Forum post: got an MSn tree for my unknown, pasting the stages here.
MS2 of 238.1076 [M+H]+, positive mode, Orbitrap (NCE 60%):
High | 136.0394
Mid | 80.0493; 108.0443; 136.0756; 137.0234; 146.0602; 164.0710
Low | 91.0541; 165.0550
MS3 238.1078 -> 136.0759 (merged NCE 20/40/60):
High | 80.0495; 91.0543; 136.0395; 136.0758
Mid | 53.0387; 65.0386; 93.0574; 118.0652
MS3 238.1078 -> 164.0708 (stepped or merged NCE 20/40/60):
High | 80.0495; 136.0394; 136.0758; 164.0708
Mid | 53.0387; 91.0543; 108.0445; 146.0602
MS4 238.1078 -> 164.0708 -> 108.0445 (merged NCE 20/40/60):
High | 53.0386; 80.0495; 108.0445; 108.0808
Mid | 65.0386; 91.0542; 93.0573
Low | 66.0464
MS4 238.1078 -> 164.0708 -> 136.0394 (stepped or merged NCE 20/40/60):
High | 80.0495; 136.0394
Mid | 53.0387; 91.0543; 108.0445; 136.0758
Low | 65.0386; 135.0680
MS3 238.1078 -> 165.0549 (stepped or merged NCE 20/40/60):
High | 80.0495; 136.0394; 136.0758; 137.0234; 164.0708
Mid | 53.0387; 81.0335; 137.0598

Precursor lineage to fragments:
C12H16NO4+ -(C4H6O3)-> C8H10NO+
C12H16NO4+ -(C3H6O2)-> C9H10NO2+ -(C3H4O)-> C6H6NO+
C12H16NO4+ -(C3H6O2)-> C9H10NO2+ -(C2H4)-> C7H6NO2+
C12H16NO4+ -(C3H7NO)-> C9H9O3+
formula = C12H15NO4
smiles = CCOc1cc(NC(C)=O)ccc1C(=O)OC
name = Ethopabate
